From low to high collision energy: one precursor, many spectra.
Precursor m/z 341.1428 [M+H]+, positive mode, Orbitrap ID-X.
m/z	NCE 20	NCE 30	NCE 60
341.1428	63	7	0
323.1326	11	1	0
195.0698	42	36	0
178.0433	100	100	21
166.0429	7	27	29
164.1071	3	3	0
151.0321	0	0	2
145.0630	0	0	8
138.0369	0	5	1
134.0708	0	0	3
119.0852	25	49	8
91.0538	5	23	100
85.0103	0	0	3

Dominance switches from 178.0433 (C8H8N3S+) to 91.0538 (C7H7+) across the collision energy range.
Top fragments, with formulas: 323.1326 C18H19N4S+; 195.0698 C8H11N4S+; 178.0433 C8H8N3S+; 166.0429 C7H8N3S+; 119.0852 C9H11+; 91.0538 C7H7+
Molecular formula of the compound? C18H20N4OS
Annotation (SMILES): CCC(C(=O)NCCc1csc(-n2cccn2)n1)c1ccccc1
